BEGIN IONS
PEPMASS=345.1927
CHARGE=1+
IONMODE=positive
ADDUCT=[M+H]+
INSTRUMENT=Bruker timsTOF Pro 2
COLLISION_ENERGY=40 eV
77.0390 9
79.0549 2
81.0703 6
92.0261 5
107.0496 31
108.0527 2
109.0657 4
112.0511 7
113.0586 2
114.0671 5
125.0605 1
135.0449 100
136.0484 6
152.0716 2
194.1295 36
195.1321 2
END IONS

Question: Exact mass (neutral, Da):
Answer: 344.1848
Question: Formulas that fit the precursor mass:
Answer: C11H30ClN6O2P (-0.6 ppm), C18H24N4O3 (+1.7 ppm), C10H29ClN8OS (-5.6 ppm); 43 CHNOPSFCl formulas within 10 ppm
Question: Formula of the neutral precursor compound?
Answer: C18H24N4O3
Question: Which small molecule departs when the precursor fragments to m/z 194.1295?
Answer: C8H9NO2
Question: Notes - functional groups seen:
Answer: amide; methoxy; benzene ring
Question: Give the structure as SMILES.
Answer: COc1cccc(C(=O)NC2CCCCC2Cc2n[nH]c(=O)n2C)c1
